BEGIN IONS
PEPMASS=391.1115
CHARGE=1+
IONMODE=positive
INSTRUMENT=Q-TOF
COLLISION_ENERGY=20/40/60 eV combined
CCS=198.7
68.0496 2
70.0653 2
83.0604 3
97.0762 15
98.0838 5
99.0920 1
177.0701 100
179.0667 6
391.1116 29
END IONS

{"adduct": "[M+H]+", "neutral_mass": "390.1032", "precursor_ion": "C14H23N4O5S2+", "fragments": "98.0838 C5H10N2+; 97.0762 C5H9N2+", "formula": "C14H22N4O5S2", "rdbe": "6", "groups": "amide, tertiary amine, sulfonamide, benzene ring, piperazine", "smiles": "CS(=O)(=O)N1CCN(CCC(=O)Nc2cccc(S(N)(=O)=O)c2)CC1"}
